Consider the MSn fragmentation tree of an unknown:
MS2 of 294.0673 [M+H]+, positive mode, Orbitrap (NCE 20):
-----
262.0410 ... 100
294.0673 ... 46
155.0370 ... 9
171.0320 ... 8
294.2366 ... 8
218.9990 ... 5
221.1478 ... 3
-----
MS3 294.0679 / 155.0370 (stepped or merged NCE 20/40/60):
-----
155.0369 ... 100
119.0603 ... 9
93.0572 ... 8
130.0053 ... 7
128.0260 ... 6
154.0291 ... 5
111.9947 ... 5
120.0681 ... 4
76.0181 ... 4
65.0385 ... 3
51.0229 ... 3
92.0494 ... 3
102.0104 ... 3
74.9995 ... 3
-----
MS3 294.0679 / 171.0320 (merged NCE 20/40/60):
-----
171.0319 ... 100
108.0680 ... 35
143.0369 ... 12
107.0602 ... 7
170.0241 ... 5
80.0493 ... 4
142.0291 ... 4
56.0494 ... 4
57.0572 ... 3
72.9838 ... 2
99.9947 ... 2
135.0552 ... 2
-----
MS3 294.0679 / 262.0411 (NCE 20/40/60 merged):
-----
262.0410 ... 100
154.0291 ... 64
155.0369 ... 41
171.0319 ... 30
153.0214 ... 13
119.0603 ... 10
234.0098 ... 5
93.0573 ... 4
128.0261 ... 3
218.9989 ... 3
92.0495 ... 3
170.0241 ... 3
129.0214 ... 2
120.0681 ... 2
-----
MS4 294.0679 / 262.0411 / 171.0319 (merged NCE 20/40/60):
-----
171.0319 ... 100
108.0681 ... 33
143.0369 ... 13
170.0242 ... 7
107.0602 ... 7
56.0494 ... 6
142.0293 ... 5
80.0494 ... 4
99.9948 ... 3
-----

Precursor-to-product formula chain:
C10H17ClN3O3S+, minus C3H9NO3S gives C7H8ClN2+
C10H17ClN3O3S+, minus CH4O gives C9H13ClN3O2S+
Anyone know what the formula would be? C10H16ClN3O3S
2D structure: N(CCOC)S(=O)(=O)c1cnc(NCC)c(Cl)c1
